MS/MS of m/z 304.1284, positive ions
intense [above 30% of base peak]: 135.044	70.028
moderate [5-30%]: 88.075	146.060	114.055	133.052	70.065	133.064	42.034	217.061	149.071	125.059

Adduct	[M+H]+
Neutral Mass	303.1219
Candidate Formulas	C10H17F4N3O3 (+1.7 ppm), C15H17N3O4 (-2.6 ppm), C14H20F2NO2P (+3.8 ppm), C15H23ClFNS (-4.1 ppm), C9H22ClN3O6 (+4.7 ppm); 14 CHNOPSFCl formulas within 5 ppm
Formula	C15H17N3O4
Fragments	114.055 C5H8NO2+; 88.075 C4H10NO+; 70.028 C3H4NO+
Smiles	COc1ccc(-c2nnc(CC(=O)N3CCOCC3)o2)cc1
Name	2-[5-(4-METHOXYPHENYL)-1,3,4-OXADIAZOL-2-YL]-1-(MORPHOLIN-4-YL)ETHAN-1-ONE
Instrument	Orbitrap ID-X
Collision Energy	60% (normalized)
